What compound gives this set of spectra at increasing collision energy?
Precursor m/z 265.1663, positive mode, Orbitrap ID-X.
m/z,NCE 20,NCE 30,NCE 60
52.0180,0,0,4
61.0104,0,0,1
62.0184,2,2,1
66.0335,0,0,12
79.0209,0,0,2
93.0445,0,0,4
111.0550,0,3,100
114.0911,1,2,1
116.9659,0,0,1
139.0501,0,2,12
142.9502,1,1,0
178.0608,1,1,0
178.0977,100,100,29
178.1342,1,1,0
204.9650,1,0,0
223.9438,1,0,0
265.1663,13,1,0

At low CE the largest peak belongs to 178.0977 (C9H12N3O+); by high CE, 111.0550 (C5H7N2O+) is largest.
{"adduct": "[M+H]+", "fragments": "178.0977 C9H12N3O+, 111.0550 C5H7N2O+, 66.0335 C4H4N+", "formula": "C13H20N4O2", "smiles": "Cc1cnc(C(=O)N(C)CCN2CCOCC2)cn1"}
